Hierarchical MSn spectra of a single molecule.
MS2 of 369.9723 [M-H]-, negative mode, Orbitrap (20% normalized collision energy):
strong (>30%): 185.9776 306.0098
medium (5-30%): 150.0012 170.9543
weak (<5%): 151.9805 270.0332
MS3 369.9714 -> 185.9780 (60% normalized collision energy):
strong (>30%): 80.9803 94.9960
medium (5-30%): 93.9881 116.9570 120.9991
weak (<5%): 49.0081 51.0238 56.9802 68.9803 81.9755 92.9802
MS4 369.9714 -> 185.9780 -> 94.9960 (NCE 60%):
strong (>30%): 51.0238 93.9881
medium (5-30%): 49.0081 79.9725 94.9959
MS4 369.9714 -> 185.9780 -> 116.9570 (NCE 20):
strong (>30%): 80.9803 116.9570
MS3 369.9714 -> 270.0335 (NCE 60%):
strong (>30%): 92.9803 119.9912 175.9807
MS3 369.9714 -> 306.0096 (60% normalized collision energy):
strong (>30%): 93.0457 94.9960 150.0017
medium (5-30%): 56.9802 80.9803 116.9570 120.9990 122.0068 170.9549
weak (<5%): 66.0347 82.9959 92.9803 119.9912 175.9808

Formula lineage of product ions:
C13H9ClN3O4S2- -(C6H4N2O3S)-> C7H5ClNOS- -(C3H3NO)-> C4H2ClS-
C13H9ClN3O4S2- -(ClHO2S)-> C13H8N3O2S-
C13H9ClN3O4S2- -(O2S)-> C13H9ClN3O2S-
1. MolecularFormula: C13H10ClN3O4S2
2. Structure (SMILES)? CN1C(C(=O)Nc2ccccn2)=C(O)c2sc(Cl)cc2S1(=O)=O
3. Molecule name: Lornoxicam
